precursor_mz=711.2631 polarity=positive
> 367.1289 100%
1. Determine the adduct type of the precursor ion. [2M+Na]+
2. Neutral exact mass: 344.1372
3. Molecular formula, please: C18H20N2O5
4. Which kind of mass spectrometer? Bruker timsTOF Pro 2
5. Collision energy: 20/40/60 eV combined
6. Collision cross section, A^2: 252.0
